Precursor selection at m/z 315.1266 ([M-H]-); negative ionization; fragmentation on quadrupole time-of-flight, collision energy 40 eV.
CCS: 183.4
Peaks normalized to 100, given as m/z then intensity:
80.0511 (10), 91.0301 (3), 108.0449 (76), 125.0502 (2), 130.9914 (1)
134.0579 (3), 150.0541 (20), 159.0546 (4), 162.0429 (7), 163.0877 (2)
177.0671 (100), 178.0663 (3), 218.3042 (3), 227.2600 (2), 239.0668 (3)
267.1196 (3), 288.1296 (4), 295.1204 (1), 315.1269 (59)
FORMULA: C16H17FN4O2
SMILES: Fc1cccnc1N1CCN(C(=O)c2cc(C)nc(O)c2)CC1
